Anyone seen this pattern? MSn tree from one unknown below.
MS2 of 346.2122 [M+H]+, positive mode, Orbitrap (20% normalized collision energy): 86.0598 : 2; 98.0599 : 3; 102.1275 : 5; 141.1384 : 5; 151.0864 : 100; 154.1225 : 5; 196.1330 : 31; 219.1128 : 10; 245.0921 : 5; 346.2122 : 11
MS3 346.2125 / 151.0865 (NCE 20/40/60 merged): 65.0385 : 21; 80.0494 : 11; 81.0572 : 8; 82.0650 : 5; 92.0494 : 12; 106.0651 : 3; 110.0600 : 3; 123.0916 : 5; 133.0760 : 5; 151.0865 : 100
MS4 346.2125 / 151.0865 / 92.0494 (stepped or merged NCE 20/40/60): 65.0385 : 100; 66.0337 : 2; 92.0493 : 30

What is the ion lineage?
C19H28N3O3+, minus C11H17NO2 gives C8H11N2O+, minus C2H5NO gives C6H6N+
Q: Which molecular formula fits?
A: C19H27N3O3
Q: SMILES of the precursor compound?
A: Cc1cnc2c(c1)N(C(=O)CC(C)NC(=O)C1CCCCC1)CCO2
